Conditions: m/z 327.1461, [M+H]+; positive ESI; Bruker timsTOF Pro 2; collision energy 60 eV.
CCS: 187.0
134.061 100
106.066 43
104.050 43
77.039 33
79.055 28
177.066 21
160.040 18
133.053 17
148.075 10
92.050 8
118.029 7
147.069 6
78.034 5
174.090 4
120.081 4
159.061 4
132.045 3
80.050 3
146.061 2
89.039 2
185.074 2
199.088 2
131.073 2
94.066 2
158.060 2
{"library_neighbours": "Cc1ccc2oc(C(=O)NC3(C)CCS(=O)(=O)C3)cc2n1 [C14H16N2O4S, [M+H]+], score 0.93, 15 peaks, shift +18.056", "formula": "C17H18N4O3", "fragments": "177.066 C9H9N2O2+; 160.040 C9H6NO2+; 134.061 C8H8NO+; 118.029 C7H4NO+; 106.066 C7H8N+; 104.050 C7H6N+; 92.050 C6H6N+", "smiles": "Cc1ccc2oc(C(=O)NC(C)(c3noc(C)n3)C3CC3)cc2n1", "name": "N-[1-cyclopropyl-1-(5-methyl-1,2,4-oxadiazol-3-yl)ethyl]-5-methylfuro[3,2-b]pyridine-2-carboxamide"}
